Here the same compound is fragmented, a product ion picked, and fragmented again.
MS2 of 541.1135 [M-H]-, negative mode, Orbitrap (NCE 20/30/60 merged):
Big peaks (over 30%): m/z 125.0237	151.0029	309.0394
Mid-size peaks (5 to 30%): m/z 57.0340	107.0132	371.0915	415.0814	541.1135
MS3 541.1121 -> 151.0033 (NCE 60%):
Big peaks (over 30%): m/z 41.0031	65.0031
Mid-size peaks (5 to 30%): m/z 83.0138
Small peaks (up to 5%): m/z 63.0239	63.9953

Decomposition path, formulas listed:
C30H21O10- -(C23H18O6)-> C7H3O4-
Determine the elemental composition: C30H22O10. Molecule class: Phenylpropanoids and polyketides > Flavonoids > Biflavonoids and polyflavonoids. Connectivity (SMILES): O=C1c2c(O)cc(O)cc2OC(c2ccc(O)cc2)C1C1C(=O)c2c(O)cc(O)cc2OC1c1ccc(O)cc1. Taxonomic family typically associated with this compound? Thymelaeaceae.
